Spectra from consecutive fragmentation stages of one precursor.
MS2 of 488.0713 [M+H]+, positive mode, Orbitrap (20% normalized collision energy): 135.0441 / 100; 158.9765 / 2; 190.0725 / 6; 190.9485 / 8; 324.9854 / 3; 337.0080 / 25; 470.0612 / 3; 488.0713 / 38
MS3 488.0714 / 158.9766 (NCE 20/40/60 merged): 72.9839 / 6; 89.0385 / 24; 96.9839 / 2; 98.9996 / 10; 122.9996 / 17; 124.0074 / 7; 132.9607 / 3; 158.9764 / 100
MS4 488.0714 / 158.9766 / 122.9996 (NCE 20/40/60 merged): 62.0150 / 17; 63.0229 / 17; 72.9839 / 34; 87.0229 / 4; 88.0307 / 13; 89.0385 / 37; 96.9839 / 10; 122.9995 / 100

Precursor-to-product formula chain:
C22H20Cl2N5O2S+, minus C15H15N5O2S gives C7H5Cl2+, minus ClH gives C7H4Cl+
{"formula": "C22H19Cl2N5O2S", "smiles": "COc1ccc(C(=O)NCCc2nnc3ccc(SCc4ccc(Cl)cc4Cl)nn23)cc1"}
